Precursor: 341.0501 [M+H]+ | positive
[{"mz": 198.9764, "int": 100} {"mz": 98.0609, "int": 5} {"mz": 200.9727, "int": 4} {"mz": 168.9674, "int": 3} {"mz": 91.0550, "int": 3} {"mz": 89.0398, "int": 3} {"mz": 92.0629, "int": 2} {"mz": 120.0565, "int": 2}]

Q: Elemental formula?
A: C14H17BrN2O3
Q: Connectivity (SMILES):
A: COc1cc(Br)cc(CNC(=O)C2CCC(=O)NC2)c1
Q: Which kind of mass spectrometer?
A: Bruker timsTOF Pro 2
Q: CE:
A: 40 eV
Q: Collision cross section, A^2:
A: 166.9
